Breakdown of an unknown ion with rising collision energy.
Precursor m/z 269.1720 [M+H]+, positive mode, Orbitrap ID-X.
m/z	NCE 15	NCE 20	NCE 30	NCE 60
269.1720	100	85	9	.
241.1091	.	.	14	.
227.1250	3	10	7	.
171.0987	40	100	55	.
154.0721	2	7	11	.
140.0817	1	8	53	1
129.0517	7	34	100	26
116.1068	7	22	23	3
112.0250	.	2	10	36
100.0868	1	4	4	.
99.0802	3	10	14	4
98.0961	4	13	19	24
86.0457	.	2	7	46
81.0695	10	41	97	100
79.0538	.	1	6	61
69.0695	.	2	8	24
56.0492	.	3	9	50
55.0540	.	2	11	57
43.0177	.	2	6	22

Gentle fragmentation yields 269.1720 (C11H21N6O2+) as the main ion, while stronger fragmentation makes 81.0695 (C6H9+) the main ion.
Write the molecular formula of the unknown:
C11H20N6O2
In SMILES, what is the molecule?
CCC1OCCC1NC(=O)Nc1nnn(C(C)C)n1
